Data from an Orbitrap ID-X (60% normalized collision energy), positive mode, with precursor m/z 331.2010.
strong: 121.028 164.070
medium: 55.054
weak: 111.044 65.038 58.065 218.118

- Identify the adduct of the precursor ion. [M+H]+
- Determine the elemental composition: C19H26N2O3
- Unsaturation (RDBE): 8
- Groups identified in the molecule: amide, lactam, benzene ring, piperazine
- Structure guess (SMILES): C(=O)(c1ccc(OCC2CC2)cc1)N1CCNC(=O)C1CC(C)C
